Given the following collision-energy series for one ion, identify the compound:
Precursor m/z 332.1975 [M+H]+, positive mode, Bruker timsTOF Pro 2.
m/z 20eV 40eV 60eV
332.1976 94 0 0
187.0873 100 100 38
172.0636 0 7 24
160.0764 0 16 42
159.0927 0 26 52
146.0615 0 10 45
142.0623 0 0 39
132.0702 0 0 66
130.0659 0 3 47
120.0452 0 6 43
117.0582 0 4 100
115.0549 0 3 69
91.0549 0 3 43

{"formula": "C18H25N3O3", "smiles": "COCC1CC(OC)CN1Cc1ccnn1-c1ccccc1OC"}
